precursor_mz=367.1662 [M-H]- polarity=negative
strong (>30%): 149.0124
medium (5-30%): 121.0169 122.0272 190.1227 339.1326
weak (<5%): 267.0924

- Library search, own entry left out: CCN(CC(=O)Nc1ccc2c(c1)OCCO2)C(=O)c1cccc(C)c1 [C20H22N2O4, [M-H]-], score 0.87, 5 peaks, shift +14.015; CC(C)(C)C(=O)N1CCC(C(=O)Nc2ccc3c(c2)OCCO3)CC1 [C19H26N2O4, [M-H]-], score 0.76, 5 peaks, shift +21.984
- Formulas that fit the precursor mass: C21H24N2O4 (-0.4 ppm), C19H21FN6O (-7.1 ppm), C16H30FO6P (-8.0 ppm); 68 CHNOPSFCl formulas within 10 ppm
- State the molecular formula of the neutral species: C21H24N2O4
- Which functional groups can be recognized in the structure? amide; benzene ring
- Can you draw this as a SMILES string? c1c(NC(=O)CN(CC)C(=O)c2ccc(C)cc2C)ccc2c1OCCO2
- Instrument: Bruker timsTOF Pro 2
- CE: 40 eV
- Collision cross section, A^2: 207.6
